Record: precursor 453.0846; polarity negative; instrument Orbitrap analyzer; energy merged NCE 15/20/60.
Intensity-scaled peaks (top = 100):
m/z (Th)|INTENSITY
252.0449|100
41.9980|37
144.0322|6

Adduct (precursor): [M-H]-. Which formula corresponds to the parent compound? C19H17F3N4O4S. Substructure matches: amide; sulfonamide; benzene ring; trifluoromethyl. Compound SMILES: CN(C)S(=O)(=O)c1ccc(-c2nnc(C(=O)NCc3ccc(C(F)(F)F)cc3)o2)cc1. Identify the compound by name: 5-[4-(DIMETHYLSULFAMOYL)PHENYL]-N-{[4-(TRIFLUOROMETHYL)PHENYL]METHYL}-1,3,4-OXADIAZOLE-2-CARBOXAMIDE.
